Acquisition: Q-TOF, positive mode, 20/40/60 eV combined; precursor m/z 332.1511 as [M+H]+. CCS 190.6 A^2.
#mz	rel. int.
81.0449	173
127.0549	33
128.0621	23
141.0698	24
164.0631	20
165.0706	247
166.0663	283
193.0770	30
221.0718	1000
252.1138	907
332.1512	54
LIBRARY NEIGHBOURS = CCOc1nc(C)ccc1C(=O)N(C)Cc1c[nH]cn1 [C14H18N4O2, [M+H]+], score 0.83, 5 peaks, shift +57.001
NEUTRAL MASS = 331.1433
FORMULA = C19H17N5O
FRAGMENTS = 252.1138 C15H14N3O+, 221.0718 C14H9N2O+, 193.0770 C13H9N2+, 127.0549 C10H7+, 81.0449 C4H5N2+
SMILES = c1cc(-c2cc(C(=O)N(C)Cc3c[nH]cn3)n[nH]2)cc2ccccc12
